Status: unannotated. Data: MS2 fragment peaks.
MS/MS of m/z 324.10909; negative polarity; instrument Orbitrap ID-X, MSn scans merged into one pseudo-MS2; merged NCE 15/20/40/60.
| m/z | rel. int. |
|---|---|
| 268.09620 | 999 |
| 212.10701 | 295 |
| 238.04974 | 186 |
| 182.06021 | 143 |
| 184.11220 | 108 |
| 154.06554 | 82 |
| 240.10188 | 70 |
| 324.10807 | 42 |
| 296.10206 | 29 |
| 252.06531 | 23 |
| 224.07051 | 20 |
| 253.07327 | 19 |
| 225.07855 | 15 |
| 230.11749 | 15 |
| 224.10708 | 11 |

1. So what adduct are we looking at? [M-H]-
2. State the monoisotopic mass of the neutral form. 325.1175
3. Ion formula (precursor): C16H14N5O3-
4. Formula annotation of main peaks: 240.10188 C15H14NO2-; 238.04974 C14H8NO3-; 212.10701 C14H14NO-; 184.11220 C13H14N-; 182.06021 C12H8NO-; 154.06554 C11H8N-
5. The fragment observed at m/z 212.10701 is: C14H14NO-
6. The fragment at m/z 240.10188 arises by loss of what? CN4O
7. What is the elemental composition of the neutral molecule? C16H15N5O3
8. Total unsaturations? 12
9. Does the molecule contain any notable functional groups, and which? ketone; benzene ring; pyridine
10. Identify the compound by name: 6-hydroxy-1,1,2-trimethyl-5-(1H-tetraazol-5-ylcarbonyl)-1,2-dihydro-4H-pyrrolo[3,2,1-ij]quinolin-4-one
11. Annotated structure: CC1n2c(=O)c(C(=O)c3nn[nH]n3)c(O)c3cccc(c32)C1(C)C
